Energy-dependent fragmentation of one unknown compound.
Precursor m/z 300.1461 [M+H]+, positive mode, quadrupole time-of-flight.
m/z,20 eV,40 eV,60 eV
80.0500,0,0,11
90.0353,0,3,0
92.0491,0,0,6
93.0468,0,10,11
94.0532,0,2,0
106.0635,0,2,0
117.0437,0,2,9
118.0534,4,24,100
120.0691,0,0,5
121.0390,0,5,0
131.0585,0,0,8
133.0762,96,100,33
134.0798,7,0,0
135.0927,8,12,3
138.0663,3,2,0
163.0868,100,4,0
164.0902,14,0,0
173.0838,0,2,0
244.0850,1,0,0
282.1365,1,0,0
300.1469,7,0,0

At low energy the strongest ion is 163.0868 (C9H11N2O+), but at high energy 118.0534 (C7H6N2+) outgrows it.
Give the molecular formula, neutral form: C15H17N5O2
Give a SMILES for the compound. n1cc(C(=O)NC2(c3ncccn3)CCOCC2)ncc1C
